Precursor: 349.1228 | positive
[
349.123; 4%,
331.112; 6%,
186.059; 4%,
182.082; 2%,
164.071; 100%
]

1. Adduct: [M+H]+
2. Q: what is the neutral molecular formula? C17H20N2O4S
3. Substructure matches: ester; amide; methoxy; pyridine; thiophene
4. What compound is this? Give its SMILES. CCc1cc(NC(=O)c2ccc(C(C)C)[nH]c2=O)sc1C(=O)OC
5. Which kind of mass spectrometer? Bruker timsTOF Pro 2
6. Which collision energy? 20 eV
7. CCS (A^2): 189.8
